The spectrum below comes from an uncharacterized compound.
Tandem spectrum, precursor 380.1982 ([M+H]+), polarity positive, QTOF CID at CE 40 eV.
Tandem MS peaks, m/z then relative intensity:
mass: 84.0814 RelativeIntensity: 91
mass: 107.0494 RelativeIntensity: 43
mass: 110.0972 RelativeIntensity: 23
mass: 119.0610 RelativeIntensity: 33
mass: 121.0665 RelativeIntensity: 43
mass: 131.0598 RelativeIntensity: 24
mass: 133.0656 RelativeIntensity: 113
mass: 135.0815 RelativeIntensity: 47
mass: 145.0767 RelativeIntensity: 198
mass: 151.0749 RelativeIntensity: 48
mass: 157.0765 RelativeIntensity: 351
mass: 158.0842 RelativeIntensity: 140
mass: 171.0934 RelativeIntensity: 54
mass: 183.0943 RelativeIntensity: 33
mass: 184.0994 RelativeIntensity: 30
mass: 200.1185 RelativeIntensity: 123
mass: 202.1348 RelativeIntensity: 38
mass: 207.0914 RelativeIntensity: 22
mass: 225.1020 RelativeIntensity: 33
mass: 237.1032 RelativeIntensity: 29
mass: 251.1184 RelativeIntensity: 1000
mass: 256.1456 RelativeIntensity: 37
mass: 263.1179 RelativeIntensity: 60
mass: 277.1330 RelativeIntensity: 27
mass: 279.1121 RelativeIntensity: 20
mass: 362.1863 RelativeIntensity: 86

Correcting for [M+H]+, the parent compound comes out at 380.1982 - 1.0073 = 379.1909 Da.
Candidate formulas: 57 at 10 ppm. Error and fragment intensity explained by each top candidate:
C20H22FN7 -3.0 ppm, 93%
C22H25N3O3 +3.5 ppm, 100%
C16H26N7O2P +6.2 ppm, 98%
Candidate C22H25N3O3 preferred (+3.5 ppm, RDBE 12); candidates such as C16H26N7O2P achieve the same coverage only with more heteroatom kinds.
Fragment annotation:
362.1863 C22H24N3O2+, loss of water (H2O)
200.1185 C12H14N3+, loss of C10H12O3
158.0842 C10H10N2+, loss of C12H16NO3
157.0765 C10H9N2+, loss of C12H17NO3
145.0767 C9H9N2+, loss of C13H17NO3
133.0656 C9H9O+, loss of C13H17N3O2
84.0814 C5H10N+, loss of C17H16N2O3; tetrahydropyridinium (piperidine type)
Each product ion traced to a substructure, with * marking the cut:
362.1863 *Cc1cccc(OC(C)C(=O)N2CCC(c3c[nH]c4ncccc34)CC2)c1
200.1185 *N1CCC(c2c[nH]c3ncccc23)CC1
133.0656 *Cc1cccc(OC(*)C)c1
84.0814 *C1CCN(*)CC1
Our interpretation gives 2-[3-(hydroxymethyl)phenoxy]-1-(4-{1H-pyrrolo[2,3-b]pyridin-3-yl}piperidin-1-yl)propan-1-one (C22H25N3O3): CC(Oc1cccc(CO)c1)C(=O)N1CCC(c2c[nH]c3ncccc23)CC1
